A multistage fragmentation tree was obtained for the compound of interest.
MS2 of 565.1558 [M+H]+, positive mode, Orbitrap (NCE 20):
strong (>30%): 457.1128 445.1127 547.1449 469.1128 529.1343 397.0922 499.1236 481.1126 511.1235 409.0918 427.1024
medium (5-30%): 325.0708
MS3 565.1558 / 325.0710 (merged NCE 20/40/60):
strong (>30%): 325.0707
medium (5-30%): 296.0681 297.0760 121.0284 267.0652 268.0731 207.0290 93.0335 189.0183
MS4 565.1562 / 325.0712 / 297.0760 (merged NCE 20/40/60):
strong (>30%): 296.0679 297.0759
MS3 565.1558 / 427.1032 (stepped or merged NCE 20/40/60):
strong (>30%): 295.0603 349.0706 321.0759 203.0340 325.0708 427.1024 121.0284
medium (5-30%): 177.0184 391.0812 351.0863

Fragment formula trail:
C26H29O14+, minus C8H16O8 gives C18H13O6+, minus CO gives C17H13O5+
C26H29O14+, minus C4H10O5 gives C22H19O9+
1. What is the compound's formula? C26H28O14
2. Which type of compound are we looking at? Flavonoids / Flavonoid glycosides
3. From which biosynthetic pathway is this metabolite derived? Shikimates and Phenylpropanoids > Flavonoids > Flavones
4. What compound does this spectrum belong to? Vicenin 3
5. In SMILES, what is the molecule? O=c1cc(-c2ccc(O)cc2)oc2c(C3OCC(O)C(O)C3O)c(O)c(C3OC(CO)C(O)C(O)C3O)c(O)c12
6. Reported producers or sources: Passiflora incarnata, Vitex polygama, Vitex lucens, Viola philippica and others
